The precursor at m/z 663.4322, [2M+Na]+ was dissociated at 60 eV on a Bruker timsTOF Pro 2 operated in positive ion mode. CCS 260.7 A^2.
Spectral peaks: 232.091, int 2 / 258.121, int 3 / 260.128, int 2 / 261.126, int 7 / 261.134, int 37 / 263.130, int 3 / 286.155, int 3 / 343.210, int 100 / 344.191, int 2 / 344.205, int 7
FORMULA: C17H28N4O2
SMILES: Cc1c(NC(=O)C2CCN(C)C2)c(=O)n(C2CCCCC2)n1C
